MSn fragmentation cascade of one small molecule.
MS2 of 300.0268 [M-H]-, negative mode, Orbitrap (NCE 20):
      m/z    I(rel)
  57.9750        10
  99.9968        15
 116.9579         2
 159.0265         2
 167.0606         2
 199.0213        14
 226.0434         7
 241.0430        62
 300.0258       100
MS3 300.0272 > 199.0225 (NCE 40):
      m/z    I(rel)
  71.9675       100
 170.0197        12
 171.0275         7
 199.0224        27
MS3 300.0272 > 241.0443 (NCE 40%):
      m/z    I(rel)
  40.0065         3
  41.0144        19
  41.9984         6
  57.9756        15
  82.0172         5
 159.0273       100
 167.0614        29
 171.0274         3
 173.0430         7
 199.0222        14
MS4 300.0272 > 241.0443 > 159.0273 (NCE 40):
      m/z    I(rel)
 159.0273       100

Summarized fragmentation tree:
C14H10N3OS2- -(C2H3N3S)-> C12H7OS-
C14H10N3OS2- -(CHNS)-> C13H9N2OS- -(C3H2N2O)-> C10H7S-
Formula: C14H11N3OS2
Which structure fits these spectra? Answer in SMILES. n1ncsc1NC(=O)CSc1ccc2ccccc2c1
Title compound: 2-(2-naphthylsulfanyl)-N-(1,3,4-thiadiazol-2-yl)acetamide
